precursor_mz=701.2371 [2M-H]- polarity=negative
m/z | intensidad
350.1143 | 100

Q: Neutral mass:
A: 351.1219
Q: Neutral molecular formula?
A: C19H17N3O4
Q: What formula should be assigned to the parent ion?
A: C38H33N6O8-
Q: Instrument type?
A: Bruker timsTOF Pro 2
Q: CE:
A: 20 eV
Q: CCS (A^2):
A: 244.4
